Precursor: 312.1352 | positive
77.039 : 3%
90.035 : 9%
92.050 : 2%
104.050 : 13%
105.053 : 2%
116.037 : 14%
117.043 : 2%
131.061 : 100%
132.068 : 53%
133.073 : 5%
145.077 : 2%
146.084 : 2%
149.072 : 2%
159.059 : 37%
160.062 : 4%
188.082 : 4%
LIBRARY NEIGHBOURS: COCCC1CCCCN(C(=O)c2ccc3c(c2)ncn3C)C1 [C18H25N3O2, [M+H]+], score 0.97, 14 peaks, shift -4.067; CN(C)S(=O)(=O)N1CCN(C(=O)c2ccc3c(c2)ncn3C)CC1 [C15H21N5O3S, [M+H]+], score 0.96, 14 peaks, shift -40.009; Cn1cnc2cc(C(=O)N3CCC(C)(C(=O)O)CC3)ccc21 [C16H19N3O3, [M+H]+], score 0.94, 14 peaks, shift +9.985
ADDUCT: [M+H]+
NEUTRAL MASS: 311.1270
FORMULA: C17H17N3O3
GROUPS: amide; benzene ring; morpholine; furan; imidazole
SMILES: Cn1cnc2cc(C(=O)N3CCOC(c4ccco4)C3)ccc21
NAME: 5-[2-(furan-2-yl)morpholine-4-carbonyl]-1-methyl-1H-1,3-benzodiazole
INSTRUMENT: Bruker timsTOF Pro 2
COLLISION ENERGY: 60 eV
CCS: 179.8
